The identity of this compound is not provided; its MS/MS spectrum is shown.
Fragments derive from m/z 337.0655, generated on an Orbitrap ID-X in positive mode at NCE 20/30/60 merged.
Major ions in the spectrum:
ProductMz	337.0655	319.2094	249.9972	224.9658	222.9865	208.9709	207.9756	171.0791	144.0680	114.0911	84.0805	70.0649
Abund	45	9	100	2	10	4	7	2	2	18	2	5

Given [M+H]+, one obtains M = 337.0655 - 1.0073 = 336.0582 Da.
The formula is C14H17BrN4O (-1.0 ppm, RDBE 8).
Fragment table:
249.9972 C10H9BrN3+, loss of morpholine (C4H9NO)
208.9709 C8H6BrN2+, loss of C6H12N2O
114.0911 C6H12NO+, loss of C8H6BrN3
70.0649 C4H8N+, loss of C10H10BrN3O
Result: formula C14H17BrN4O, SMILES Brc1ccc2nc(NCCN3CCOCC3)ncc2c1
